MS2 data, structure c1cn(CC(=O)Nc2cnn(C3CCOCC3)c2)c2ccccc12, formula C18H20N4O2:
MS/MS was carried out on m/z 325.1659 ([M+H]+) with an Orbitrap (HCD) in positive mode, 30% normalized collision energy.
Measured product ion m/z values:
57.0695:79 67.0538:147 85.0643:141 130.0646:999 225.1132:68 241.1081:282 253.1081:672 325.1657:338
